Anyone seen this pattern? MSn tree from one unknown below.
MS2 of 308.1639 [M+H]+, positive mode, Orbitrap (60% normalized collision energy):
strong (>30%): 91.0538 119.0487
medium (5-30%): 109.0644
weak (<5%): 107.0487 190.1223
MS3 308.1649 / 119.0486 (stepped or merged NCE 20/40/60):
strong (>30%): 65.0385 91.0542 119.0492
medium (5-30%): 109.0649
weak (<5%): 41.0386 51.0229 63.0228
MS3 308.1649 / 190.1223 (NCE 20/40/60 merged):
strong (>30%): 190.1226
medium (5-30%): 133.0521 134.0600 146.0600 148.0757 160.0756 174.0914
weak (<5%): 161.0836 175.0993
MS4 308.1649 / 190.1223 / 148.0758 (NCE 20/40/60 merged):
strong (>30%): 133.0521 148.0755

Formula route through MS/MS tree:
C20H22NO2+, minus C12H15NO gives C8H7O+
C20H22NO2+, minus C8H6O gives C12H16NO+, minus C3H6 gives C9H10NO+
FORMULA: C20H21NO2
SMILES: CC1=CC(C)(C)Nc2ccc(OC(=O)c3cccc(C)c3)cc21
NAME: 2,2,4-trimethyl-1,2-dihydro-6-quinolinyl 3-methylbenzoate
